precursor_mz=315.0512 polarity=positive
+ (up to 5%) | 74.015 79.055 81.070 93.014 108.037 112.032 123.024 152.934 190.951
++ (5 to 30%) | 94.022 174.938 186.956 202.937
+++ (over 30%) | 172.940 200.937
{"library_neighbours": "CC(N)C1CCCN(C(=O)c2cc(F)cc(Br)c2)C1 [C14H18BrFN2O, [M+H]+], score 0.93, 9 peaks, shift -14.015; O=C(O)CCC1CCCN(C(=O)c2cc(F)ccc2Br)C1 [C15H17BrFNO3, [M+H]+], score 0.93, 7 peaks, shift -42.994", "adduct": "[M+H]+", "neutral_mass": "314.0430", "formula": "C13H16BrFN2O", "precursor_ion": "C13H17BrFN2O+", "smiles": "NCC1CCCCN1C(=O)c1ccc(F)cc1Br", "instrument": "Bruker timsTOF Pro 2", "collision_energy": "60 eV", "ccs": "162.0"}
